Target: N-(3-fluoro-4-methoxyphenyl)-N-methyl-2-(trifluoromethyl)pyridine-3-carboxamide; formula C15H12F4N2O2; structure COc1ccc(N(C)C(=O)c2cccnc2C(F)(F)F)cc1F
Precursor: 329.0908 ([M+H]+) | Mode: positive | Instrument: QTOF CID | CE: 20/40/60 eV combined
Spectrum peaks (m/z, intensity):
101.0206 14
127.0236 10
129.0155 15
154.0673 8
158.0419 8
226.0538 13 C13H7FN2O+
238.0540 9
251.0431 10
253.0352 8
254.0487 13
268.0589 11
279.0381 33 C13H6F3N2O2+
289.0786 8 C15H11F2N2O2+
294.0613 13 C14H9F3N2O2+
309.0849 91 C15H12F3N2O2+
329.0914 100 C15H13F4N2O2+
